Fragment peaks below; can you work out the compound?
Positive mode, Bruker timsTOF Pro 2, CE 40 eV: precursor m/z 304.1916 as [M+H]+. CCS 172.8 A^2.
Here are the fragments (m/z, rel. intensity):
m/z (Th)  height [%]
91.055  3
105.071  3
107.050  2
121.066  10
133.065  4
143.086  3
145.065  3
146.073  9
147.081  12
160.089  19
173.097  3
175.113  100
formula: C18H25NO3
smiles: COc1ccc2c(c1)CCCC2CNC(=O)C1CCCOC1
